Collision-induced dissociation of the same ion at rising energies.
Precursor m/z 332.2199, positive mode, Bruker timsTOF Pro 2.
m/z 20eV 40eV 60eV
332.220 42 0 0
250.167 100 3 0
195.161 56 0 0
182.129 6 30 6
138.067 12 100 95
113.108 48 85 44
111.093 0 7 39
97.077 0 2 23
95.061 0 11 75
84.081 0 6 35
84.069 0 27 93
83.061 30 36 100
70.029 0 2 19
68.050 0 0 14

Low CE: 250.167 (C12H20N5O+) most intense. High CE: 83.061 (C4H7N2+) most intense.
ADDUCT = [M+H]+
FRAGMENTS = 250.167 C12H20N5O+, 195.161 C10H19N4+, 182.129 C9H16N3O+, 138.067 C6H8N3O+, 113.108 C6H13N2+, 111.093 C6H11N2+, 97.077 C5H9N2+, 95.061 C5H7N2+
FORMULA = C16H25N7O
SMILES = CCN1CCN(C(=O)NCCn2cccn2)CC1c1nccn1C
